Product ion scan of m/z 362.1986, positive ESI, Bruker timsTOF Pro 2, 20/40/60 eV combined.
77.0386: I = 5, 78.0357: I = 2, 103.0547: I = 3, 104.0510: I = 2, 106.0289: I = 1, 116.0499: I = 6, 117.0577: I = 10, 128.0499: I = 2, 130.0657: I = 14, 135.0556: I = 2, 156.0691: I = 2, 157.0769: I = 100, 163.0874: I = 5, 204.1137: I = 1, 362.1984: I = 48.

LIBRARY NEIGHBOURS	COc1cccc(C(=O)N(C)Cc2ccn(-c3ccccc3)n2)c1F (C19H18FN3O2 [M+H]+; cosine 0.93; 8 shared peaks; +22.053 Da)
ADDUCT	[M+H]+
NEUTRAL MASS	361.1903
FORMULA	C21H23N5O
SMILES	O=C(c1ccccn1)N1CCCN(Cc2ccn(-c3ccccc3)n2)CC1
